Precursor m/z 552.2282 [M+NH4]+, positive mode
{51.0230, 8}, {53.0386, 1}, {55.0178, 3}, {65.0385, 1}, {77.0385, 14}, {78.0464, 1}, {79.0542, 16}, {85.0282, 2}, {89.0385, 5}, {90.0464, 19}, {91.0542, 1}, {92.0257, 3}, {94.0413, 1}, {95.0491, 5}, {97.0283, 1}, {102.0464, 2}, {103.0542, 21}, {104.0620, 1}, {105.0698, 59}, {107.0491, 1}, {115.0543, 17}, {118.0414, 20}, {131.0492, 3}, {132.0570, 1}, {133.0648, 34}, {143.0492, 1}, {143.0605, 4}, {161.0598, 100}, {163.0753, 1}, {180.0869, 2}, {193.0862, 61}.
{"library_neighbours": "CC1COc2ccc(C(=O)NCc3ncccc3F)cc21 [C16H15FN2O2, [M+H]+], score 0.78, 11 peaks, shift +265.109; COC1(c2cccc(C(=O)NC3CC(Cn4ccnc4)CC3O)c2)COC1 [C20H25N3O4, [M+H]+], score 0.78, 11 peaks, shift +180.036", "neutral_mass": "534.1949", "formula": "C23H34O14", "fragments": "193.0862 C11H13O3+; 161.0598 C10H9O2+; 133.0648 C9H9O+; 118.0414 C8H6O+; 115.0543 C9H7+; 103.0542 C8H7+; 90.0464 C7H6+; 77.0385 C6H5+", "smiles": "COc1cc(C=CCOC2OC(CO)C(O)C(O)C2O)cc(OC)c1OC1OC(CO)C(O)C(O)C1O", "name": "Isosyringinoside", "instrument": "Orbitrap ID-X, MSn scans merged into one pseudo-MS2", "collision_energy": "NCE 15/20/40/60 merged"}
